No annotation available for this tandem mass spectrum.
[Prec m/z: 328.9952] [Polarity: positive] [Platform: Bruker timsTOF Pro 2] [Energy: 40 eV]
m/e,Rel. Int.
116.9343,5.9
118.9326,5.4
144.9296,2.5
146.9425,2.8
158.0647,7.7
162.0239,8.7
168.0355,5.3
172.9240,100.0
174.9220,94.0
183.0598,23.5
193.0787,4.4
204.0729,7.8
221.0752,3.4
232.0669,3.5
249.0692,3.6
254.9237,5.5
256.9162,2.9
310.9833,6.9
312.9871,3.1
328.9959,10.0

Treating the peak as [M+H]+ leaves a neutral of 328.9952 - 1.0073 = 327.9879 Da.
The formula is C12H13BrN2O2S (-0.6 ppm, RDBE 7).
Main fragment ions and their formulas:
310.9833 C12H12BrN2OS+, loss of water (H2O)
254.9237 C8H4BrN2OS+, loss of C4H10O
204.0729 C11H12N2S+, loss of CH2BrO2
183.0598 C8H11N2OS+, loss of C4H3BrO
172.9240 C5H2BrO2+, loss of C7H12N2S
168.0355 C7H8N2OS+, loss of C5H6BrO
116.9343 C3H2Br+, loss of C9H12N2O2S
Which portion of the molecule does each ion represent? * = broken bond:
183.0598 *C(=O)Nc1nc(C(C)(C)C)cs1
172.9240 *C(=O)c1ccc(Br)o1
Best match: CC(C)(C)c1csc(NC(=O)c2ccc(Br)o2)n1 [C12H13BrN2O2S]
